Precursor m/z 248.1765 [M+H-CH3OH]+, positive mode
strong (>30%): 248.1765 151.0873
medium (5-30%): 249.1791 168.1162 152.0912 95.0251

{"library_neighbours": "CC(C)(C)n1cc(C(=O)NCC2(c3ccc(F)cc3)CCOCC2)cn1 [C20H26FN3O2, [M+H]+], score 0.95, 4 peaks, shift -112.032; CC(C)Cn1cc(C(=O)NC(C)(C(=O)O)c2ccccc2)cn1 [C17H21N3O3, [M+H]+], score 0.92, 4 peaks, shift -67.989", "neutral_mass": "279.1947", "candidate_formulas": "C12H26FN3O3 (-1.4 ppm), C15H25N3O2 (+2.7 ppm), C10H26ClN7 (+5.8 ppm); 8 CHNOPSFCl formulas within 10 ppm", "formula": "C15H25N3O2", "rdbe": "5", "smiles": "COC1(C(C)NC(=O)c2cnn(CC(C)C)c2)CCC1", "instrument": "Bruker timsTOF Pro 2", "collision_energy": "20 eV", "ccs": "161.8"}
